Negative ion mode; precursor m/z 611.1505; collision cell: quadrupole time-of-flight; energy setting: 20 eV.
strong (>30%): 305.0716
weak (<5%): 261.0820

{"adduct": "[2M-H]-", "formula": "C13H14N4O3S", "smiles": "Cn1cc(-c2ncc(C(=O)N3CCCC3C(=O)O)s2)cn1"}
